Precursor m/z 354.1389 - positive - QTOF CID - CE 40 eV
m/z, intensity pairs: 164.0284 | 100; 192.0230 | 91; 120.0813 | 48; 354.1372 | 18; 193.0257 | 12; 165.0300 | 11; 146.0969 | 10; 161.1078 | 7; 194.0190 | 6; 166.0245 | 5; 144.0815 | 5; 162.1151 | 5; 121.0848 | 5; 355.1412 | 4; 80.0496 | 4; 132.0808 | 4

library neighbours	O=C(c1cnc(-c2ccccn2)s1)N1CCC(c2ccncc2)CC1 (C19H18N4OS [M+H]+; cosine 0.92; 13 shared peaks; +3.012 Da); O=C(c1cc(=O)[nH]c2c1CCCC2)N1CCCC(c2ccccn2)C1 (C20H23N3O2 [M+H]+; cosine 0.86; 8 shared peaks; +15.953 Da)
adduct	[M+H]+
formula	C18H19N5OS
groups	amide; pyridine; piperidine; pyrazole; thiazole
smiles	Cn1cc(-c2ncc(C(=O)N3CCC(c4ccncc4)CC3)s2)cn1
name	4-{1-[2-(1-methyl-1H-pyrazol-4-yl)-1,3-thiazole-5-carbonyl]piperidin-4-yl}pyridine
